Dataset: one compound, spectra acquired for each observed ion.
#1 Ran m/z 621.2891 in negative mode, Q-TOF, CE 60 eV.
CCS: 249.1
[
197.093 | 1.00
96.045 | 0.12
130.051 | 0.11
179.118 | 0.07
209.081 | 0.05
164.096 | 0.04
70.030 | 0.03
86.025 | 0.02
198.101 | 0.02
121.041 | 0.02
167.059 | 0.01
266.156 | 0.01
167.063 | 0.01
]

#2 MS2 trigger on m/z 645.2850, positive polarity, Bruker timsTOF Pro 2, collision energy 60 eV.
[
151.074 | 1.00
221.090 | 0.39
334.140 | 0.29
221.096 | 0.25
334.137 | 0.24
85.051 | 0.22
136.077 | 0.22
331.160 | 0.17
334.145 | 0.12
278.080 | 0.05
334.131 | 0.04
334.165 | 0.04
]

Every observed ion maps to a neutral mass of 311.1482 from 621.2891 as [2M-H]-, 311.1479 from 645.2850 as [2M+Na]+.
1. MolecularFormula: C14H21N3O5
2. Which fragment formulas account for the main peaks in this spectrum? from the [2M-H]- precursor, 130.051 C5H8NO3-; 96.045 C5H6NO-
3. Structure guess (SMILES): CC(C)(C)c1noc(CCC(=O)N2CCOCC2C(=O)O)n1
4. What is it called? 4-[3-(3-tert-butyl-1,2,4-oxadiazol-5-yl)propanoyl]morpholine-3-carboxylic acid
